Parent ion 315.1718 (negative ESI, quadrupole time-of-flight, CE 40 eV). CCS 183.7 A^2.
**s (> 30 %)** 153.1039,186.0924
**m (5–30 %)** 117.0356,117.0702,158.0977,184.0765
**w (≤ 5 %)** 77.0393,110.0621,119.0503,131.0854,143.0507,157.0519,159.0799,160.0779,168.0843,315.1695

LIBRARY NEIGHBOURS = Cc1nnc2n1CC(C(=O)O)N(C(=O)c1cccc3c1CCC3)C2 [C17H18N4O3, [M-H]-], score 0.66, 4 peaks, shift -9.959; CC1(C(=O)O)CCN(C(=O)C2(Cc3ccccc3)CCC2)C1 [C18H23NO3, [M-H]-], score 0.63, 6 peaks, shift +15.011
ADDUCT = [M-H]-
FORMULA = C18H24N2O3
FRAGMENTS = 186.0924 C12H12NO-; 184.0765 C12H10NO-; 158.0977 C11H12N-; 153.1039 C8H13N2O-; 131.0854 C10H11-; 117.0702 C9H9-; 117.0356 C8H5O-; 110.0621 C6H8NO-
GROUPS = carboxylic acid, urea, benzene ring, piperidine, pyrrolidine
SMILES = CC1CCN(C(=O)N2CCC(c3ccccc3C(=O)O)CC2)C1
